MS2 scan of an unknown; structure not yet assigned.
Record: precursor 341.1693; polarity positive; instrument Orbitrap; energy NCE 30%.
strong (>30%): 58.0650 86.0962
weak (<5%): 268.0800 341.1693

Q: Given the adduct [M+H]+, what is the neutral mass? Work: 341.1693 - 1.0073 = 340.1620 Da.
formula_candidates=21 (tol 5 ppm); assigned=C20H24N2OS; error=+3.2 ppm; rdbe=10
Explaining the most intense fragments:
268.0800 C16H14NOS+, loss of C4H11N
86.0962 C5H12N+, loss of C15H13NOS
58.0650 C3H8N+, loss of C17H17NOS; dimethyliminium
Which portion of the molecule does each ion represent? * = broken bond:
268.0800 *CN1c2ccccc2Sc2ccc(C(=O)CC)cc21
86.0962 *CCCN(C)C
58.0650 *CN(C)C
Identified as Propionylpromazine (C20H24N2OS); SMILES: c1(C(=O)CC)ccc2c(c1)N(CCCN(C)C)c1ccccc1S2
